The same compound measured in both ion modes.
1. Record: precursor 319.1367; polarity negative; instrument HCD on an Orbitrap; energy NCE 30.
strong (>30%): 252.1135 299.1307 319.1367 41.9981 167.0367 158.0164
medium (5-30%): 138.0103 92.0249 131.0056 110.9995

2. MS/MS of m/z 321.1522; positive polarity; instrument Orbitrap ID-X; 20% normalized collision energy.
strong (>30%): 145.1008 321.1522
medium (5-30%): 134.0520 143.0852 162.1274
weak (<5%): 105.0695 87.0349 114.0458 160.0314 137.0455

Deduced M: 320.1440 from 319.1367 as [M-H]-, 320.1449 from 321.1522 as [M+H]+.
State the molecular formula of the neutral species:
C16H18F2N4O
Give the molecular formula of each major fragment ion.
from the [M+H]+ precursor, 162.1274 C11H16N+, 145.1008 C11H13+, 143.0852 C11H11+, 134.0520 C4H6F2N3+, 105.0695 C8H9+
Inferred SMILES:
Cc1ccccc1CC1CN(C(=O)Nc2cnn(C(F)F)c2)C1
